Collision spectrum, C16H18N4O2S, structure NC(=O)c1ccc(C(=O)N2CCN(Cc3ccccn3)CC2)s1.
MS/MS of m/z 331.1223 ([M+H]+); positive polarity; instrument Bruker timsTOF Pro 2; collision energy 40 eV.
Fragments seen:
92.0498 4 C6H6N+
110.9906 30 C5H3OS+
135.0925 4 C8H11N2+
153.9964 100 C6H4NO2S+
197.0391 15
223.0546 10 C10H11N2O2S+
252.0804 2 C11H14N3O2S+
313.1118 3 C16H17N4OS+
Ion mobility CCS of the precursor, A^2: 180.2
